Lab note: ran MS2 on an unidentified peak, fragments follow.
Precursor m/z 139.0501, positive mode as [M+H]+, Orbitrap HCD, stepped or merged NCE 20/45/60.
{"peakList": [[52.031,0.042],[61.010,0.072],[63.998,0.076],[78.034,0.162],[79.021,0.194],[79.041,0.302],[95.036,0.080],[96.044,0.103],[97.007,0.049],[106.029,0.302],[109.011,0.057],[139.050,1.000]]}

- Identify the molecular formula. C6H6N2O2
- Compound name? Nicotinamide N-oxide
- Write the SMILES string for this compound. NC(=O)c1ccc[n+]([O-])c1
